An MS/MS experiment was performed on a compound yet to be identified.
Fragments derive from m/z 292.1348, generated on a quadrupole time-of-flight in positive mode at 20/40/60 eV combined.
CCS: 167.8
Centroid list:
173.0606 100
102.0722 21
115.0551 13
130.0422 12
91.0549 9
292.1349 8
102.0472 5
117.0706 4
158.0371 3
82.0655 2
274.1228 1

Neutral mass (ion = [M+H]+): 292.1348 - 1.0073 = 291.1275 Da.
Of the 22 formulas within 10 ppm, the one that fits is C16H18FNO3 (+1.6 ppm, RDBE 8).
Going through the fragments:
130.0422 C6H7FO2+, loss of C10H12NO
115.0551 C6H8FO+, loss of C10H11NO2
102.0722 C5H9FN+, loss of C11H10O3
102.0472 C5H7FO+, loss of C11H12NO2
91.0549 C4H8FO+, loss of C12H11NO2
Structural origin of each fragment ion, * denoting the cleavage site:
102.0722 *CC1CC(F)CN1*
102.0472 *CC(F)CC(*)CO
91.0549 *C(F)CC(*)CO
The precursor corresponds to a C16H18FNO3 species with structure CCc1ccc2occ(C(=O)N3CC(F)CC3CO)c2c1.
